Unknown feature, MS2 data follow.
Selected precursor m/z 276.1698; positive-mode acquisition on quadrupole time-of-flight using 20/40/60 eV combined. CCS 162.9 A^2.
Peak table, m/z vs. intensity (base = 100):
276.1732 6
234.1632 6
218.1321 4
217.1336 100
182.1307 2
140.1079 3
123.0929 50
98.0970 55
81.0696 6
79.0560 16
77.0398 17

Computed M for [M+H]+: 276.1698 - 1.0073 = 275.1625
10 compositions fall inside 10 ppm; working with C15H21N3O2 (-3.1 ppm; RDBE 7).
Here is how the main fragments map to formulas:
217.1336 C13H17N2O+, loss of C2H5NO
123.0929 C7H11N2+, loss of C8H11NO2
98.0970 C6H12N+, loss of C9H10N2O2
79.0560 C6H7+, loss of C9H15N3O2
77.0398 C6H5+, loss of C9H17N3O2
Structural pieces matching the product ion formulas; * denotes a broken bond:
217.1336 *C1(c2noc(C3CC=CC3)n2)CCCCC1
98.0970 *NC1(*)CCCCC1
79.0560 *C1(*)CCCCC1
Pretty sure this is c1(C2CC=CC2)nc(C2(NC(C)=O)CCCCC2)no1 - formula checks out as C15H21N3O2.
